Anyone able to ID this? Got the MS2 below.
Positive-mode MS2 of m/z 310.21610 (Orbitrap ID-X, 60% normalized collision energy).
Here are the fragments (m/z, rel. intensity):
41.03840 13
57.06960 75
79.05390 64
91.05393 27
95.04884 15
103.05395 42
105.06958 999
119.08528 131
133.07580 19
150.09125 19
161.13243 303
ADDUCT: [M+H]+
FORMULA: C21H27NO
SMILES: CC(C)Cc1ccc(C(C)C(=O)NC(C)c2ccccc2)cc1
